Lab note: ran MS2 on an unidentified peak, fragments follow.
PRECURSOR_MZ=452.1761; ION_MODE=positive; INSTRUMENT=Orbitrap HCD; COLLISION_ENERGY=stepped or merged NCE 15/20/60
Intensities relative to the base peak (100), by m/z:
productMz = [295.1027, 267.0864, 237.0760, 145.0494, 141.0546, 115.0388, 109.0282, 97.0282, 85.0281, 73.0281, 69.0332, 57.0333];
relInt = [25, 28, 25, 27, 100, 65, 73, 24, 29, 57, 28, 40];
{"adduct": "[M+NH4]+", "neutral_mass": "434.1424", "precursor_ion": "C18H30NO12+", "formula": "C18H26O12", "groups": "phenol, alcohol, methoxy, glycoside, benzene ring", "name": "2-(4-Hydroxy-3-methoxyphenoxy)-6-[(3,4,5-trihydroxyoxan-2-yl)oxymethyl]oxane-3,4,5-triol", "smiles": "COc1cc(OC2OC(COC3OCC(O)C(O)C3O)C(O)C(O)C2O)ccc1O"}
